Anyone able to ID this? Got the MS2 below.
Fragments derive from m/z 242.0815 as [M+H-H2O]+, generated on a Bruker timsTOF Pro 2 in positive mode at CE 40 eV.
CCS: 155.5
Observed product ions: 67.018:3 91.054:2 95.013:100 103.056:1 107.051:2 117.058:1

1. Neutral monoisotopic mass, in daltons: 259.0845
2. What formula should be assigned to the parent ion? C14H12NO3+
3. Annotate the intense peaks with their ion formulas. 95.013 C5H3O2+
4. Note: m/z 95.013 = C5H3O2+
5. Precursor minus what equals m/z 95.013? C9H9NO
6. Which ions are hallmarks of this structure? 91.054 = benzyl/tropylium
7. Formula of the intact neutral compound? C14H13NO4
8. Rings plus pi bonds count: 9
9. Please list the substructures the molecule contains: carboxylic acid, amide, benzene ring, furan
10. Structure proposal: O=C(O)CCc1ccc(NC(=O)c2ccoc2)cc1
